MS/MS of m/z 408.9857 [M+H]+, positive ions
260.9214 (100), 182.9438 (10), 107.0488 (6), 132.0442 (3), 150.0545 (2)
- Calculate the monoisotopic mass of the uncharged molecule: 407.9779
- Top-ranked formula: C16H13BrN2O4S
- Identify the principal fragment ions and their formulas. 260.9214 C8H6BrO3S+; 182.9438 C7H4BrO+
- Structure, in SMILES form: CS(=O)(=O)c1ccc(Br)c(C(=O)Nc2ccc3c(c2)C(=O)NC3)c1
- Instrument: Orbitrap ID-X
- CE: NCE 45%
